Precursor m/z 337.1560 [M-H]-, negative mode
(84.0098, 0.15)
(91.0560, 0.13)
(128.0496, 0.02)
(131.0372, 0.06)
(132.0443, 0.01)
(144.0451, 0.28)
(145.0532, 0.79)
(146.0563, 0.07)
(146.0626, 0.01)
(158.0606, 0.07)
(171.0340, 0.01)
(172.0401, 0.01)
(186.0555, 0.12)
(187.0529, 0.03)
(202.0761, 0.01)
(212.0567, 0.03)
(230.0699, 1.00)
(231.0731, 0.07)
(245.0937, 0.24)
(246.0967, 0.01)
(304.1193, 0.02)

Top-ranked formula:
C20H22N2O3
Molecular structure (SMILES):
COc1ccc2[nH]cc(CC(=O)NCC(O)Cc3ccccc3)c2c1
Identify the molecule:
N-(2-hydroxy-3-phenylpropyl)-2-(5-methoxy-1H-indol-3-yl)acetamide
MS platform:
Bruker timsTOF Pro 2
Collision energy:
40 eV
Collision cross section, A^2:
178.9
